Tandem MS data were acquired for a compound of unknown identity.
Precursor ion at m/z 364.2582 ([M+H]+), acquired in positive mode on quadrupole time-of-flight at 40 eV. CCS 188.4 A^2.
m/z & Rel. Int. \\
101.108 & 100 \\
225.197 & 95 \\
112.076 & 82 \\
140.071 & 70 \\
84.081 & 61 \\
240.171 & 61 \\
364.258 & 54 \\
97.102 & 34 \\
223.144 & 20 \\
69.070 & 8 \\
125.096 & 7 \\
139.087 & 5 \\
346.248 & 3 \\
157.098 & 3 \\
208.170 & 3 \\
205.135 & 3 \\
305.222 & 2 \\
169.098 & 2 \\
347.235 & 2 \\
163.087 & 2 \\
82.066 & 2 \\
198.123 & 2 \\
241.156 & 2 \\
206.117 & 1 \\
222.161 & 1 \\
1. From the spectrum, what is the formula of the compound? C20H33N3O3
2. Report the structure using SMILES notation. CC1CN(C(=O)C2CCNC(=O)CC2)CC1NC(=O)CC1CCCCC1
